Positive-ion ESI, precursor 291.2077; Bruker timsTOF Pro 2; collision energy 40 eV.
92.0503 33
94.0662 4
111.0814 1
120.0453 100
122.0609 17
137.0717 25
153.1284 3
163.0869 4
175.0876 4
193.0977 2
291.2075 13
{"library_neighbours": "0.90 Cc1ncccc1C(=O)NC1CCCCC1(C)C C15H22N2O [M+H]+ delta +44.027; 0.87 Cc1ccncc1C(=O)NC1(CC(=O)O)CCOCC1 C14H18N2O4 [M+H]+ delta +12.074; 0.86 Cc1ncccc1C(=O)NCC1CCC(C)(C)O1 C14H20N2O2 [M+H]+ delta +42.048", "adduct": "[M+H]+", "formula": "C17H26N2O2", "fragments": "175.0876 C10H11N2O+, 163.0869 C9H11N2O+, 153.1284 C10H17O+, 137.0717 C7H9N2O+, 122.0609 C7H8NO+, 120.0453 C7H6NO+, 94.0662 C6H8N+, 92.0503 C6H6N+", "name": "2-methyl-N-[2-(pentan-3-yl)oxan-4-yl]pyridine-3-carboxamide", "smiles": "c1(C(=O)NC2CCOC(C(CC)CC)C2)cccnc1C"}
